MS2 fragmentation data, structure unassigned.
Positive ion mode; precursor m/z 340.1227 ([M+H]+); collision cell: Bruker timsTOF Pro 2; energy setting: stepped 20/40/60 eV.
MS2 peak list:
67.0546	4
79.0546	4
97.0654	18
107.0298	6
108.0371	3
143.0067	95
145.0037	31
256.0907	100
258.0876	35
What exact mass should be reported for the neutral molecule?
339.1150
Report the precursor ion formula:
C16H20ClFN3O2+
Determine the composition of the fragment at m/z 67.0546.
C5H7+
Assign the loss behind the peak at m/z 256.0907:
C3H4N2O
Chemical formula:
C16H19ClFN3O2
In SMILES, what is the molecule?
Cc1noc(C(NCc2cc(Cl)ccc2F)C2CCOCC2)n1
